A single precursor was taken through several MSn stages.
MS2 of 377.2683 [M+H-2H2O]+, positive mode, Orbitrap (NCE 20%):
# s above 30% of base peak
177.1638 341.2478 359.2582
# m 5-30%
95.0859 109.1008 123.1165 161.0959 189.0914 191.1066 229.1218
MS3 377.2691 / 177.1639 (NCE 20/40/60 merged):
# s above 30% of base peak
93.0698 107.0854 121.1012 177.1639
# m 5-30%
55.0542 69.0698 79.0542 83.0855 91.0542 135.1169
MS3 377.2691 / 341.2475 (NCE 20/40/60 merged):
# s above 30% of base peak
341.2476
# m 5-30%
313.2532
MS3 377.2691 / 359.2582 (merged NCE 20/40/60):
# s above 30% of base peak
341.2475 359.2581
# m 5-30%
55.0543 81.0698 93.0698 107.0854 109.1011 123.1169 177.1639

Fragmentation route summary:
C23H37O4+, minus C10H16O4 gives C13H21+
C23H37O4+, minus H4O2 gives C23H33O2+
C23H37O4+, minus H2O gives C23H35O3+
Formula:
C23H40O6
Please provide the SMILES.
CC(=CC(C)CC(CO)CC(C)CC(C)C(C)O)C=C(CC(C)C(=O)O)C(=O)O
